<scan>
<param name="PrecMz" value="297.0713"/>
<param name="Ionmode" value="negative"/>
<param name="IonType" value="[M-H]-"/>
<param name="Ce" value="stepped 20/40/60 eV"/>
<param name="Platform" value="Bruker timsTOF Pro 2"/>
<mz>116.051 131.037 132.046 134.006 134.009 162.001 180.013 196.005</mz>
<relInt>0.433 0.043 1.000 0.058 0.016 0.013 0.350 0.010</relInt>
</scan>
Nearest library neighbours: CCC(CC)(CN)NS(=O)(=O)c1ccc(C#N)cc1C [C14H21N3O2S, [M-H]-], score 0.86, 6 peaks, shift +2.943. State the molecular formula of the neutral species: C13H15FN2O3S. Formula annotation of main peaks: 180.013 C5H7FNO3S-, 134.006 C7H4NS-, 116.051 C8H6N-. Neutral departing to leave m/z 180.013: C8H7N. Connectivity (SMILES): c1cc(C)c(S(=O)(=O)N2CC(F)CC2CO)cc1C#N.
